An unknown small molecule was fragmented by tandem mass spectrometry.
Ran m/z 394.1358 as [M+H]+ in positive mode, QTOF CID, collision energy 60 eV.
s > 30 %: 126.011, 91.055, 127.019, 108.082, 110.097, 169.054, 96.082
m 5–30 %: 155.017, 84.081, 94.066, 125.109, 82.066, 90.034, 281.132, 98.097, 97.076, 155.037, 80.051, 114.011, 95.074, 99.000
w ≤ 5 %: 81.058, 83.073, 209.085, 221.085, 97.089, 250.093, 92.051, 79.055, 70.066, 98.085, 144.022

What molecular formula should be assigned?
C19H24ClN3O2S
Canonical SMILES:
Cc1ccc(S(=O)(=O)NCC2CCCN(Cc3ncccc3Cl)C2)cc1
